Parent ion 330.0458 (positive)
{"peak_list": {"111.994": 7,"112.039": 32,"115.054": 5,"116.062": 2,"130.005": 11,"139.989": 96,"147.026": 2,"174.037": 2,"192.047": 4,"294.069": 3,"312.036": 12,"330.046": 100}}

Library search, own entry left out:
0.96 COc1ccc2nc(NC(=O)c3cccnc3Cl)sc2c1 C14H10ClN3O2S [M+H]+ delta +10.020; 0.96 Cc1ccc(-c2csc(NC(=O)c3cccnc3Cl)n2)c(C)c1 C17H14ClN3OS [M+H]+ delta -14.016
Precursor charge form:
[M+H]+
Formulas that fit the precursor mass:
C8H7F4N5O5 (+0.6 ppm), C16H12ClN3OS (-1.3 ppm), C9H8F5N5OS (+4.7 ppm); 45 CHNOPSFCl formulas within 5 ppm
From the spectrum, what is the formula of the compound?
C16H12ClN3OS
Which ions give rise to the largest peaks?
312.036 C16H11ClN3S+; 139.989 C6H3ClNO+; 111.994 C5H3ClN+
Molecule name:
2-chloro-N-(5-methyl-4-phenyl-1,3-thiazol-2-yl)pyridine-3-carboxamide
Predicted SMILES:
Cc1sc(NC(=O)c2cccnc2Cl)nc1-c1ccccc1
MS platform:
Orbitrap ID-X
CE:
merged NCE 20/45/60
